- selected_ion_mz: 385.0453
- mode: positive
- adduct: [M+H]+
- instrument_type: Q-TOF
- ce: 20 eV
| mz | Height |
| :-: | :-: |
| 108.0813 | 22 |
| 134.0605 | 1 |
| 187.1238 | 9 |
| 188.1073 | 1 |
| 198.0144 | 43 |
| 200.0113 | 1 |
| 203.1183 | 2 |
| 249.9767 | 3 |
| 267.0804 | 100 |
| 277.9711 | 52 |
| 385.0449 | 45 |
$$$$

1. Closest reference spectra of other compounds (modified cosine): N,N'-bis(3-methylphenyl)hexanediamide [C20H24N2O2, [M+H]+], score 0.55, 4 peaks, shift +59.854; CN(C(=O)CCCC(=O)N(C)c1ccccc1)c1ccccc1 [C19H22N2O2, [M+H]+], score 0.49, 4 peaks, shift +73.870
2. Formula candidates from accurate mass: C16H17ClN2O3S2 (+2.9 ppm), C10H10F2N4O10 (+4.0 ppm), C12H23Cl2FO4S2 (-4.8 ppm); 224 CHNOPSFCl formulas within 10 ppm
3. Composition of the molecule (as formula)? C16H17ClN2O3S2
4. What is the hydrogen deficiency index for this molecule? 9
5. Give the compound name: 1-[(3-chlorothiophen-2-yl)sulfonyl]-N-methyl-N-phenylpyrrolidine-3-carboxamide
6. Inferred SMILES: CN(C(=O)C1CCN(S(=O)(=O)c2sccc2Cl)C1)c1ccccc1
